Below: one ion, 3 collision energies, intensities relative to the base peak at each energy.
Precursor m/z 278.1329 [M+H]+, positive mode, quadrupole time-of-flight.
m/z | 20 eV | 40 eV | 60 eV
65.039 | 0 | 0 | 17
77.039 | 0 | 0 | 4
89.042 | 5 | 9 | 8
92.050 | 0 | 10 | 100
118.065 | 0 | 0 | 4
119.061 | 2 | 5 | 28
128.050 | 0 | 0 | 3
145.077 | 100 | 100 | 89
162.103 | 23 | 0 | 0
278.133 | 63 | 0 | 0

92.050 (C6H6N+) becomes the base peak at high energy, while 145.077 (C9H9N2+) holds that role at low energy.
fragments	162.103 C9H12N3+, 145.077 C9H9N2+, 119.061 C7H7N2+, 92.050 C6H6N+
formula	C14H19N3OS
smiles	CCC(SC)C(=O)NC(C)c1nc2ccccc2[nH]1
name	N-[1-(1H-1,3-benzodiazol-2-yl)ethyl]-2-(methylsulfanyl)butanamide
